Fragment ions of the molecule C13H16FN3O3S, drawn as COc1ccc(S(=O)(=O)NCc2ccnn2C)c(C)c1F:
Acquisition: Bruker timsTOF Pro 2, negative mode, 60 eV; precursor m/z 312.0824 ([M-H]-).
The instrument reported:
64.9696: 8 = HO2S-; 90.0340: 3; 92.0245: 4 = C4H2N3-; 93.0339: 3; 94.9954: 4; 104.0264: 16; 118.0309: 5; 119.0497: 9 = C8H7O-
124.0325: 100; 139.0557: 5; 140.0281: 20; 152.0467: 4; 154.9980: 2 = C7H4FOS-; 183.0680: 2; 232.0823: 2; 232.0894: 12
233.0983: 2
Ion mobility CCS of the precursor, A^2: 180.5
